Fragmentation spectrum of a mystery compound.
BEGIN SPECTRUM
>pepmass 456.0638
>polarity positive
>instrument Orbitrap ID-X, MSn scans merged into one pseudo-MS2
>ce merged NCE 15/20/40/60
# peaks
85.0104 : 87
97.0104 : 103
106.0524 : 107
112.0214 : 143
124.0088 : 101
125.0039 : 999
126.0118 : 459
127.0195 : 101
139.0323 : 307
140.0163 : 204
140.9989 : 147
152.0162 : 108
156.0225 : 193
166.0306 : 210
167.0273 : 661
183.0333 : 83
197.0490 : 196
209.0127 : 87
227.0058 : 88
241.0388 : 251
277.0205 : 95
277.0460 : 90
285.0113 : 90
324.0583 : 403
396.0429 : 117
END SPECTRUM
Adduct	[M+H]+
Precursor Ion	C16H18N5O7S2+
Formula	C16H17N5O7S2
Rdbe	11
Groups	carboxylic acid, ester, amide, lactam, thioether, thiazole
Smiles	CON=C(C(=O)NC1C(=O)N2C(C(=O)O)=C(COC(C)=O)CSC12)c1csc(N)n1
Name	cefotaxime
Reported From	Melodinus khasianus, Melodinus cochinchinensis
